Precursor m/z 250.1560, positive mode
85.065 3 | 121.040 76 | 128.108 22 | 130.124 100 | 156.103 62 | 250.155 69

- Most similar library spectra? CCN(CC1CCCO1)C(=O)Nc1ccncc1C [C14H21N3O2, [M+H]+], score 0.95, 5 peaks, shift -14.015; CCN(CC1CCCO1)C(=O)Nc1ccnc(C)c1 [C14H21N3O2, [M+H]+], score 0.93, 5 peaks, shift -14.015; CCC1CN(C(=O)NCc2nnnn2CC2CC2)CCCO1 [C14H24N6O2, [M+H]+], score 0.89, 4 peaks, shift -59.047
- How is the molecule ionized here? [M+H]+
- So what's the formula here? C13H19N3O2
- Structure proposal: CCN(CC1CCCO1)C(=O)Nc1ccncc1
- Instrument: Bruker timsTOF Pro 2
- Which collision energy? 20 eV
